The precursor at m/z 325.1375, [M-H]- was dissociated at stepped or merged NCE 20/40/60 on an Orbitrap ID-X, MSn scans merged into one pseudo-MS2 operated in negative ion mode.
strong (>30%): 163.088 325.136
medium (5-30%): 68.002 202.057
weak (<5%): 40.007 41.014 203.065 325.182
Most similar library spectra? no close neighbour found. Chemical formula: C19H22N2OS. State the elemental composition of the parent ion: C19H21N2OS-. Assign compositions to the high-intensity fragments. 203.065 C11H11N2S-, 202.057 C11H10N2S-. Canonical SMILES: c1cc(-c2csc(NC(=O)C3CC4CCC3C4)n2)ccc1CC.
